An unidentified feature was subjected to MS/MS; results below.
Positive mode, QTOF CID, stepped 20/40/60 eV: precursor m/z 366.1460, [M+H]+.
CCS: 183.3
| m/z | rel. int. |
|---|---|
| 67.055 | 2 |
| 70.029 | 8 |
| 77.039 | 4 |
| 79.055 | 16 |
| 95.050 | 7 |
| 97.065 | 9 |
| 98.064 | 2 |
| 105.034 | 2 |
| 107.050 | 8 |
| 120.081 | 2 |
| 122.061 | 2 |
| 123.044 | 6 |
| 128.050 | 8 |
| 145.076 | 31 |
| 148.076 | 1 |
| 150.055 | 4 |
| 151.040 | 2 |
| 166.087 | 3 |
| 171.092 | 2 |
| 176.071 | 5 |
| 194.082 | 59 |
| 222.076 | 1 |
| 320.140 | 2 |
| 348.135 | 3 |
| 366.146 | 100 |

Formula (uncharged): C20H19N3O4. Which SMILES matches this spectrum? CC(C(=O)Nc1ccc2ccccc2n1)N1C(=O)C2C3CCC(O3)C2C1=O.
